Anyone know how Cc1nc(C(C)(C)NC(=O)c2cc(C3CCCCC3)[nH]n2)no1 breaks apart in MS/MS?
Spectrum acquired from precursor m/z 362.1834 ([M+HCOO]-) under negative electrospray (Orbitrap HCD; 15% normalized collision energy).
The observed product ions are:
mass = 44.9977, height = 15; mass = 83.0245, height = 18, ion = C3H3N2O-; mass = 316.1776, height = 100, ion = C16H22N5O2-
